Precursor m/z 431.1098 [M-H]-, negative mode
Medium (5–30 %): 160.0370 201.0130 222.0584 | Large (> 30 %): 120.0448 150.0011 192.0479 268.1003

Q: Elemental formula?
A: C21H24N2O4S2
Q: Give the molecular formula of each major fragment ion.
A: 268.1003 C13H18NO3S-, 222.0584 C11H12NO2S-, 192.0479 C10H10NOS-, 150.0011 C7H4NOS-, 120.0448 C7H6NO-
Q: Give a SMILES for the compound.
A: CCOC(=O)c1c(NC(=S)NC(=O)c2ccccc2)sc2c1CC(C(C)C)OC2
Q: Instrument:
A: Orbitrap ID-X
Q: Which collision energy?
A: NCE 30%
